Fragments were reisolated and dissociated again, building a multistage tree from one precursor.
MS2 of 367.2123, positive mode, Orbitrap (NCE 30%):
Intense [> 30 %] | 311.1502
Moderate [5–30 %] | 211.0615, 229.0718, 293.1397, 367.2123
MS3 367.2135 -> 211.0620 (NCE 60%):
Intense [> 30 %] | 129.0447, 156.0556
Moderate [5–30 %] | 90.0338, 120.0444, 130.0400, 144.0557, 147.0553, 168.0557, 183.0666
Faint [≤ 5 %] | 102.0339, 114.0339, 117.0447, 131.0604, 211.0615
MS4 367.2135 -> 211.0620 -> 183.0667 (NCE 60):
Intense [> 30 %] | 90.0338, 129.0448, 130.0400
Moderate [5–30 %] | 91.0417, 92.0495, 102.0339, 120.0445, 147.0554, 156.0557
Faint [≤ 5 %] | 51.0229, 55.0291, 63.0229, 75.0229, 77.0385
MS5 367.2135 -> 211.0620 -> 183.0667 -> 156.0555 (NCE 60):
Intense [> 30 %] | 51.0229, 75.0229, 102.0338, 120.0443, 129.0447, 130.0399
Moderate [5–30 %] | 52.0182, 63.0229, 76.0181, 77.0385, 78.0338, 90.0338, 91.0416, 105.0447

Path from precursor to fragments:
C21H27N4O2+ -(C10H20O)-> C11H7N4O+ -(CO)-> C10H7N4+ -(CHN)-> C9H6N3+
{"adduct": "[M+H]+", "formula": "C21H26N4O2", "class": "Benzodiazines", "smiles": "CCC(C)OC(=O)c1c(N)n(C2CCCCC2)c2nc3ccccc3nc12", "name": "butan-2-yl 2-amino-1-cyclohexylpyrrolo[3,2-b]quinoxaline-3-carboxylate"}
